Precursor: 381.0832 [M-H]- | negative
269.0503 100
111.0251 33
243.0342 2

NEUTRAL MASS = 382.0900
CANDIDATE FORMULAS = C12H20F5N2O2PS (+0.4 ppm), C19H15FN4O2S (+1.3 ppm), C14H21ClF5O2P (+4.4 ppm), C9H21F2N4O6PS (+4.5 ppm); 176 CHNOPSFCl formulas within 10 ppm
FORMULA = C19H15FN4O2S
SMILES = c1(F)ccccc1OCCSc1nc2c(cnn2-c2ccccc2)c(=O)[nH]1
INSTRUMENT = Bruker timsTOF Pro 2
COLLISION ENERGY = 20 eV
CCS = 188.1
